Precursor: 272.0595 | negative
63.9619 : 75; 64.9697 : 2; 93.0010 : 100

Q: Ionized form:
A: [M-H]-
Q: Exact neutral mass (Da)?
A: 273.0671
Q: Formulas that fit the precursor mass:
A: C11H15NO5S (-1.2 ppm), C6H16ClN5O3S (+2.0 ppm), C11H13ClFN3O2 (-4.6 ppm); 14 CHNOPSFCl formulas within 5 ppm
Q: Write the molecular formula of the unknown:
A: C11H15NO5S
Q: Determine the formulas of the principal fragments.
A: 93.0010 C2H5O2S-; 63.9619 O2S-
Q: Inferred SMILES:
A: CCS(=O)(=O)NC(C(=O)O)c1cccc(OC)c1
Q: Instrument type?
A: Orbitrap ID-X
Q: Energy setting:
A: NCE 15/20/60 merged
